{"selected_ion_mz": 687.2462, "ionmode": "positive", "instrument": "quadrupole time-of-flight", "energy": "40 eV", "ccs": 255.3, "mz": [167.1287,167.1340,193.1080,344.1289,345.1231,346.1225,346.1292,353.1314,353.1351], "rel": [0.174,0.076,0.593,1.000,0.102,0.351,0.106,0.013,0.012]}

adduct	[2M+H]+
formula	C17H18ClN5O
smiles	Cn1cnnc1C1CCN(C(=O)c2[nH]c3ccccc3c2Cl)CC1
name	3-chloro-2-[4-(4-methyl-4H-1,2,4-triazol-3-yl)piperidine-1-carbonyl]-1H-indole
